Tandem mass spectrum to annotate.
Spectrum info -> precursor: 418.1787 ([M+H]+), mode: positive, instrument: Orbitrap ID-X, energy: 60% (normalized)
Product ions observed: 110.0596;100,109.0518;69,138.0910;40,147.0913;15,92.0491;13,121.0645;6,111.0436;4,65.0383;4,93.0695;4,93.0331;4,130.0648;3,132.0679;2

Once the [M+H]+ adduct is accounted for, M = 418.1787 - 1.0073 = 417.1714 Da.
formula_candidates=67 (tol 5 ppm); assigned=C21H27N3O4S; error=-1.9 ppm; rdbe=10
Major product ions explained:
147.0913 C9H11N2+, loss of C12H17NO4S
138.0910 C8H12NO+, loss of C13H16N2O3S
121.0645 C8H9O+, loss of C13H19N3O3S
110.0596 C6H8NO+, loss of C15H20N2O3S
109.0518 C6H7NO+, loss of C15H21N2O3S
93.0695 C7H9+, loss of C14H19N3O4S
93.0331 C6H5O+, loss of C15H23N3O3S
92.0491 C6H6N+, loss of C15H22N2O4S
65.0383 C5H5+, loss of C16H23N3O4S
Fragment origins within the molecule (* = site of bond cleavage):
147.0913 *Nc1ccc2c(c1)CCCN2*
138.0910 *Nc1ccccc1OCC
121.0645 *c1ccccc1OCC
110.0596 *Nc1ccccc1O*
Structure: C(C)CS(=O)(=O)N1CCCc2cc(NC(=O)Nc3ccccc3OCC)ccc21 (C21H27N3O4S).
